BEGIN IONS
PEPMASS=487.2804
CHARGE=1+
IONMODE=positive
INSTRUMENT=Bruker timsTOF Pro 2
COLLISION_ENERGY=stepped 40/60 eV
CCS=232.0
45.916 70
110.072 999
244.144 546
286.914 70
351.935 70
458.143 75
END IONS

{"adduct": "[2M+H]+", "formula": "C14H17N3O", "smiles": "Cc1ccc(C(=O)Nc2c(C)n[nH]c2C)cc1C", "name": "N-(3,5-dimethyl-1H-pyrazol-4-yl)-3,4-dimethylbenzamide"}
